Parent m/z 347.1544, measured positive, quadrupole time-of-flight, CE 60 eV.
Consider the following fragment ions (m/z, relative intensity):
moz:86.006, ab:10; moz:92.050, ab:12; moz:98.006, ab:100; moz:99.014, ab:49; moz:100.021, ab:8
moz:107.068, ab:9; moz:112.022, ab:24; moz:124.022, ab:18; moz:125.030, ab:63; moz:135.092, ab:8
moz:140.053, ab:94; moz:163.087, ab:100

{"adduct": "[M+H]+", "neutral_mass": "346.1463", "precursor_ion": "C17H23N4O2S+", "fragments": "163.087 C9H11N2O+, 140.053 C7H10NS+, 135.092 C8H11N2+, 125.030 C6H7NS+, 124.022 C6H6NS+, 112.022 C5H6NS+, 86.006 C3H4NS+", "formula": "C17H22N4O2S", "rdbe": "9", "groups": "amide, aniline nitrogen, pyridine, morpholine, thiazole", "smiles": "CCC(C)(NC(=O)c1cc(N2CCOCC2)ccn1)c1nccs1"}
